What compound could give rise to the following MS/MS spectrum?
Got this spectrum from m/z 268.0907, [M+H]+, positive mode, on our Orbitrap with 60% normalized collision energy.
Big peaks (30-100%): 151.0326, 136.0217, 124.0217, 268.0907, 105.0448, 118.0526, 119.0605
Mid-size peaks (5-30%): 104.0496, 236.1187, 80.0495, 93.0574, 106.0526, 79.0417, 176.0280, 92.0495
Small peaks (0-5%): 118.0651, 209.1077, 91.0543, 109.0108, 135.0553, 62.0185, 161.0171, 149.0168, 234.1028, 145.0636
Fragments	176.0280 C8H6N3S+; 104.0496 C7H6N+; 93.0574 C6H7N+; 80.0495 C5H6N+; 79.0417 C5H5N+
Formula	C15H13N3S
Smiles	Cc1cccc(Nc2nc(-c3ccncc3)cs2)c1
